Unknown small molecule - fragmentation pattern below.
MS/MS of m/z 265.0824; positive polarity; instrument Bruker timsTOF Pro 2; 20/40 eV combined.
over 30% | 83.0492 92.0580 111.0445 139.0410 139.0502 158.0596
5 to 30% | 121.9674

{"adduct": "[M+H]+", "formula": "C12H12N2O5", "groups": "carboxylic acid, amide, furan", "smiles": "Cc1cc(C(=O)NCc2cc(C)c(C(=O)O)o2)no1"}
